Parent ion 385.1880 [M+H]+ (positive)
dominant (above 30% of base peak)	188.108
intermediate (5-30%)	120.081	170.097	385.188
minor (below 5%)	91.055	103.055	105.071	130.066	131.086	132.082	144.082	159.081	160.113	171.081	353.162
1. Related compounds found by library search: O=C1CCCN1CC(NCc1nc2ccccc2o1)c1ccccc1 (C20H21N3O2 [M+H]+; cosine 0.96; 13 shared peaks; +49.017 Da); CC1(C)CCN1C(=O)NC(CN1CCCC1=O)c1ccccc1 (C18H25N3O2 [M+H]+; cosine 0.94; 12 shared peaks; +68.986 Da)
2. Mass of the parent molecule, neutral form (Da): 384.1798
3. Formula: C20H24N4O4
4. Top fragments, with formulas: 188.108 C12H14NO+, 170.097 C12H12N+, 160.113 C11H14N+, 120.081 C8H10N+
5. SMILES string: C(=O)(NC(CN1CCCC1=O)c1ccccc1)c1ccc(=O)n(CCOC)n1
6. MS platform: Bruker timsTOF Pro 2
7. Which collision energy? 20/40/60 eV combined
8. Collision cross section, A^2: 192.0
